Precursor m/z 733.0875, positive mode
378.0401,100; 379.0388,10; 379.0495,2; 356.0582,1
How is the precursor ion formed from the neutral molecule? [2M+Na]+
MolecularFormula: C13H13F4NO4S
What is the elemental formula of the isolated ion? C26H26F8N2NaO8S2+
MS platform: Bruker timsTOF Pro 2
Collision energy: 20 eV
CCS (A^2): 242.1
